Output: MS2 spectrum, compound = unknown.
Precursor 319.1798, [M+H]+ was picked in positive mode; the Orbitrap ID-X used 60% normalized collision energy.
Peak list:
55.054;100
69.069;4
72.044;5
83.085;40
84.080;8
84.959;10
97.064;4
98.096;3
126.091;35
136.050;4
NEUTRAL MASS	318.1726
PRECURSOR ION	C13H27N4O3S+
FRAGMENTS	126.091 C7H12NO+; 98.096 C6H12N+; 97.064 C6H9O+; 84.080 C5H10N+; 83.085 C6H11+; 72.044 C3H6NO+; 69.069 C5H9+; 55.054 C4H7+
DIAGNOSTIC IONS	84.080 = tetrahydropyridinium (piperidine type)
FORMULA	C13H26N4O3S
RDBE	3
GROUPS	sulfonamide; urea; piperidine; piperazine
SMILES	CC1CCN(C(=O)N2CCN(S(=O)(=O)N(C)C)CC2)CC1
